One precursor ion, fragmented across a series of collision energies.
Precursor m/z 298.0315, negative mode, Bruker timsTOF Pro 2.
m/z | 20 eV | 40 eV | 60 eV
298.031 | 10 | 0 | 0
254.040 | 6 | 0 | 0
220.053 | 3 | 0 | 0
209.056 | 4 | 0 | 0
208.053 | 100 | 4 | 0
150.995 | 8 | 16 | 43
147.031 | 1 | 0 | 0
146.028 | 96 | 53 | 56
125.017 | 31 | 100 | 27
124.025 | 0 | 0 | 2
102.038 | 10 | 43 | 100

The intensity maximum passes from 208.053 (C11H11ClNO-) at low energy to 102.038 (C4H8NS-) at high energy.
{"adduct": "[M-H]-", "formula": "C13H14ClNO3S", "smiles": "O=C(Cc1cccc(Cl)c1)NC1(C(=O)O)CCSC1"}
